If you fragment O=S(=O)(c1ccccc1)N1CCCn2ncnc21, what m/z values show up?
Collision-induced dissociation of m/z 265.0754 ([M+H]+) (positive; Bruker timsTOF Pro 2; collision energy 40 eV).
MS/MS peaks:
82.042:5 84.057:3 96.056:8 97.064:11 109.052:12 123.067:100 124.075:43
Ion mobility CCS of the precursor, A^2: 151.4
